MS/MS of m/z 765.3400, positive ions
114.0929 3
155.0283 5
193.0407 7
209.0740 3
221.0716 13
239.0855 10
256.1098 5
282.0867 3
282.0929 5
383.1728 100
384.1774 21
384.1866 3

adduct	[2M+H]+
formula	C19H27ClN2O4
fragments	383.1728 C19H28ClN2O4+; 256.1098 C13H19ClNO2+; 209.0740 C12H14ClO+; 193.0407 C11H10ClO+
smiles	COc1ccc(Cl)cc1C1(CNC(=O)NC2CC(OC)C2)CCOCC1
instrument	Bruker timsTOF Pro 2
collision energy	stepped 20/40/60 eV
ccs	275.2
